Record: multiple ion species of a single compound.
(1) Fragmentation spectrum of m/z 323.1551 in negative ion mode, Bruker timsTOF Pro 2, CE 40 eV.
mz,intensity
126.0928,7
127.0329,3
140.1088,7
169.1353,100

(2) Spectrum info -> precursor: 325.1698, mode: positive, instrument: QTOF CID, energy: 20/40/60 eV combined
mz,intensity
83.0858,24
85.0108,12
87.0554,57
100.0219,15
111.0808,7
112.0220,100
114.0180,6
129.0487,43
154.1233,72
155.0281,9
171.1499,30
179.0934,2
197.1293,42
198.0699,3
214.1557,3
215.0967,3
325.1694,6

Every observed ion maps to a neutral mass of 324.1624 from 323.1551 as [M-H]-, 324.1625 from 325.1698 as [M+H]+.
Best-fit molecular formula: C15H24N4O2S. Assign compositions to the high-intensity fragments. from the [M-H]- precursor, 169.1353 C9H17N2O-; 140.1088 C8H14NO-; 126.0928 C7H12NO-. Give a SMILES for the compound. C(C(=O)NCCNC(=O)NCc1scnc1C)C1CCCC1. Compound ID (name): 2-cyclopentyl-N-[2-({[(4-methyl-1,3-thiazol-5-yl)methyl]carbamoyl}amino)ethyl]acetamide.
